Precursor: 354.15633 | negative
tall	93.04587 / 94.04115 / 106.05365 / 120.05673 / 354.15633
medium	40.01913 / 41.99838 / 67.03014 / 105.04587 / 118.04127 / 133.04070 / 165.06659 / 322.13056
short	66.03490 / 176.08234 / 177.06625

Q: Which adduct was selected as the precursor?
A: [M-H]-
Q: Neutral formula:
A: C18H21N5O3
Q: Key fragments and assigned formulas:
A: 133.04070 C7H5N2O-; 120.05673 C6H6N3-; 106.05365 C6H6N2-; 94.04115 C4H4N3-; 93.04587 C5H5N2-
Q: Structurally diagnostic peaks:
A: 41.99838 = cyanate
Q: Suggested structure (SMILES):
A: COC(=O)Nc1ccc(NC(=O)C2CCCN(c3cnccn3)C2)cc1
Q: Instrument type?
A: Orbitrap ID-X, MSn scans merged into one pseudo-MS2
Q: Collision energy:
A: stepped or merged NCE 20/40/45/60
